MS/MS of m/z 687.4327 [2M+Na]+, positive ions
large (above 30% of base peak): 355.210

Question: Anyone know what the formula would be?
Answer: C18H28N4O2
Question: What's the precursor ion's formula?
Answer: C36H56N8NaO4+
Question: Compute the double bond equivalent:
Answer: 7
Question: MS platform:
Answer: Bruker timsTOF Pro 2
Question: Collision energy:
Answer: 60 eV
Question: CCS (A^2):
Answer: 246.6
